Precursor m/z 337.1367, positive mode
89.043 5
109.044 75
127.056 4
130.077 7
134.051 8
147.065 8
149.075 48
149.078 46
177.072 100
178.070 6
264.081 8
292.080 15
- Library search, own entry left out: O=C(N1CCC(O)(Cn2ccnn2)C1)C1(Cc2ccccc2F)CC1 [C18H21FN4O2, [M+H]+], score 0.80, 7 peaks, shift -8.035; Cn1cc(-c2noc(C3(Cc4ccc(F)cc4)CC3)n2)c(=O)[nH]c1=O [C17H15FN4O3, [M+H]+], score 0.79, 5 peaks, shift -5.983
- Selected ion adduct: [M+H]+
- Candidate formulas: C10H18F2N8OS (+0.6 ppm), C17H21FN2O2S (-4.0 ppm), C17H18F6 (-5.5 ppm), C23H16N2O (+9.4 ppm); 64 CHNOPSFCl formulas within 10 ppm
- Identify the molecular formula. C17H21FN2O2S
- Which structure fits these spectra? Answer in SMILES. CN(C)C(=O)C1CSCN1C(=O)C1(Cc2ccccc2F)CC1
- Best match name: 3-{1-[(2-fluorophenyl)methyl]cyclopropanecarbonyl}-N,N-dimethyl-1,3-thiazolidine-4-carboxamide
- Which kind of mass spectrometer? Bruker timsTOF Pro 2
- Energy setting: 20/40/60 eV combined
- CCS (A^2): 167.4
